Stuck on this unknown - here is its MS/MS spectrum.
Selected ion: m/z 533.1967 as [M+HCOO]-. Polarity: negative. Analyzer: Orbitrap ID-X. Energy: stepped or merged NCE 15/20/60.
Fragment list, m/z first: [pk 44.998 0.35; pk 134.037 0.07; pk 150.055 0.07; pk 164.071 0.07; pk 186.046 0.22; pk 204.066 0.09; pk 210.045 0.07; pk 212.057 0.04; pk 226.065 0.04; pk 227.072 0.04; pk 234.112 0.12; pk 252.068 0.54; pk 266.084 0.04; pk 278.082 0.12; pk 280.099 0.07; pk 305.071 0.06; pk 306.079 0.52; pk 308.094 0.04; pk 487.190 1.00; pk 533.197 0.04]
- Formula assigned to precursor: C27H26FN6O5-
- Which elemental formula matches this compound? C26H25FN6O3
- Tentative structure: COc1ccc(C(C)NC(=O)CCc2nnc3c4cc(-c5ccc(F)cc5)nn4ccn23)cc1OC
